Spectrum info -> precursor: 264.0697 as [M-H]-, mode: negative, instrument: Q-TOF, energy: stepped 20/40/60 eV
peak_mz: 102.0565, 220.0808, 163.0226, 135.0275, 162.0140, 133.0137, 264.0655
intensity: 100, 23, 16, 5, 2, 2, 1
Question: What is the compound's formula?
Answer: C13H15NO3S
Question: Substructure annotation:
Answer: carboxylic acid; amide; thioether; benzene ring
Question: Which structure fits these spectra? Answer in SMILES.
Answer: CCN(CC(=O)O)C(=O)C1CSc2ccccc21
